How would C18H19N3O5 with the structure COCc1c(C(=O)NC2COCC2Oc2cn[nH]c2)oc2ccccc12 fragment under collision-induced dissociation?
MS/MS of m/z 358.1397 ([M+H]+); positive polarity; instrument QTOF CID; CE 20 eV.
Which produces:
MAJOR [> 30 %]: 326.114 [C17H16N3O4+]. MODERATE [5–30 %]: 223.050 241.061 141.066 [C6H9N2O2+]. MINOR [≤ 5 %]: 240.054 299.103 [C16H15N2O4+] 186.055 [C11H8NO2+].
Ion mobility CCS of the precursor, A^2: 183.8
